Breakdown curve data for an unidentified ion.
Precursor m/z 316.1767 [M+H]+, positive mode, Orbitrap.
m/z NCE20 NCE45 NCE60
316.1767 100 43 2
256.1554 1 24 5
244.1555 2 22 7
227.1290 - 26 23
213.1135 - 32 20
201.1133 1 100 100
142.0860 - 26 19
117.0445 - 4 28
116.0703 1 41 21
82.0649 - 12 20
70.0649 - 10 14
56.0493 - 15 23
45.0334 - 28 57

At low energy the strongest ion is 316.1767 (C16H22N5O2+), but at high energy 201.1133 (C11H13N4+) outgrows it.
Give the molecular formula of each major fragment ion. 256.1554 C14H18N5+, 244.1555 C13H18N5+, 227.1290 C13H15N4+, 213.1135 C12H13N4+, 201.1133 C11H13N4+, 142.0860 C7H12NO2+, 117.0445 C7H5N2+, 116.0703 C5H10NO2+. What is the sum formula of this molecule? C16H21N5O2. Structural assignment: COCC(=O)N1CCN(c2cc(-n3cccc3)nc(C)n2)CC1.
